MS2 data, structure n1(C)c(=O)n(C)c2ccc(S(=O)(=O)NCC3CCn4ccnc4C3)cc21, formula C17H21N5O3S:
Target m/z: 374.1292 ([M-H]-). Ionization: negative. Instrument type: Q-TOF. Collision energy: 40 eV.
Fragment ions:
(121.0770,8);
(161.0597,11);
(161.0714,8);
(162.0427,2);
(225.0339,14);
(240.0451,100);
(374.1310,17)
